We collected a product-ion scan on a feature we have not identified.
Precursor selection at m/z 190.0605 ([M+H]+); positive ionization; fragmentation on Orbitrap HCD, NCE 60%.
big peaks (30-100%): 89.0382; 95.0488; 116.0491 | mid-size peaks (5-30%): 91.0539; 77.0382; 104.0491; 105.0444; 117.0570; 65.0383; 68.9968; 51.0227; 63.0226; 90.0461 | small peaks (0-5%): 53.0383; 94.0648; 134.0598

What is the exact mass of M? 189.0538. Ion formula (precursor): C9H8N3O2+. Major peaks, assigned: 77.0382 C6H5+. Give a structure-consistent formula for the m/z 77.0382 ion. C6H5+. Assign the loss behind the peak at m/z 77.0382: C3H3N3O2. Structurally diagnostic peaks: 77.0382 = phenyl. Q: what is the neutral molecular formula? C9H7N3O2. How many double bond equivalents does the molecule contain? 8. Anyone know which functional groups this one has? carboxylic acid; benzene ring. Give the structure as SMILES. c1ccccc1-n1cc(C(=O)O)nn1.
